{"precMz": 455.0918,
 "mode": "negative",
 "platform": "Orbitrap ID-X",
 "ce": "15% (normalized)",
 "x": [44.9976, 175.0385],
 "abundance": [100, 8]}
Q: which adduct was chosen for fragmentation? [M+HCOO]-. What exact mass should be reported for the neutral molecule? 410.0936. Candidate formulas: C21H18N2O5S (-0.1 ppm), C12H22Cl2F2N4O5 (+0.2 ppm), C17H21ClF2O7 (-1.9 ppm), C15H24Cl2N4O3S (-2.5 ppm), C13H17ClF2N6O5 (+4.6 ppm); 123 CHNOPSFCl formulas within 5 ppm. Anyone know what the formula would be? C21H18N2O5S. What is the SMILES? COc1cccc(-c2nnc(SCCOc3ccc4c(C)cc(=O)oc4c3)o2)c1.
